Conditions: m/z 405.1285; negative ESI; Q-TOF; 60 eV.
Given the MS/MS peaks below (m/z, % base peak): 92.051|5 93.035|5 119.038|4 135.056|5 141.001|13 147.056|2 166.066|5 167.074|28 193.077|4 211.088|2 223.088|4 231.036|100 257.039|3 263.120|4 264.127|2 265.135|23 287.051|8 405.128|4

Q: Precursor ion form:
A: [M-H]-
Q: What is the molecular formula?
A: C23H22N2O3S
Q: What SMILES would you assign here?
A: C(=O)(c1ccc(NS(=O)(=O)c2ccccc2)cc1)N1CCCC1c1ccccc1
Q: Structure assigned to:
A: N-[4-(2-phenylpyrrolidine-1-carbonyl)phenyl]benzenesulfonamide
